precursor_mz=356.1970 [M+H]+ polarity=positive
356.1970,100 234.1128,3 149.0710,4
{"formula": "C20H25N3O3", "fragments": "149.0710 C8H9N2O+", "smiles": "COc1ccc(C2CCCN2C(=O)c2cnc3n2CCCC3)c(OC)c1", "instrument": "Orbitrap ID-X", "collision_energy": "NCE 20"}
